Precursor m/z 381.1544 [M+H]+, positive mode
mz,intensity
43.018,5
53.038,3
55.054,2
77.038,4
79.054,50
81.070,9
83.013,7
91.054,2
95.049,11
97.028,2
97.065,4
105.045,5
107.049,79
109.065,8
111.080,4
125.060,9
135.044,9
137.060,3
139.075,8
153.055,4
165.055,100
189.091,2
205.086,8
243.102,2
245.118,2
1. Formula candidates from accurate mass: C19H24O8 (0.0 ppm), C17H30Cl2N2OS (+4.0 ppm), C23H22ClFN2 (+4.1 ppm), C9H26Cl2N8O4 (+4.5 ppm); 57 CHNOPSFCl formulas within 5 ppm
2. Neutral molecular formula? C19H24O8
3. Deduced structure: COC(=O)c1c(C)cc(O)c(C)c1OC1C(=O)C(C)=C(O)C(O)C1(C)OC
4. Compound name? methyl 2-(4,5-dihydroxy-6-methoxy-3,6-dimethyl-2-oxocyclohex-3-en-1-yl)oxy-4-hydroxy-3,6-dimethylbenzoate
5. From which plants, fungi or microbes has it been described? Penicillium roseopurpureum
6. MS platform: Orbitrap ID-X
7. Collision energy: NCE 60%
